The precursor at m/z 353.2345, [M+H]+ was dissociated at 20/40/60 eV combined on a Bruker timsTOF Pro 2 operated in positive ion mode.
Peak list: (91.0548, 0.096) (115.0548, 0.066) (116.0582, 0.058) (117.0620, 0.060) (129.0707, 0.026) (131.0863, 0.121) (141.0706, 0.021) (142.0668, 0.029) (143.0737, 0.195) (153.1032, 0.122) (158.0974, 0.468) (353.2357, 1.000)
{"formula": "C21H28N4O", "smiles": "C1(C)C(c2nnc(CC)o2)CCCN1Cc1ccccc1C(C)(C)C#N"}
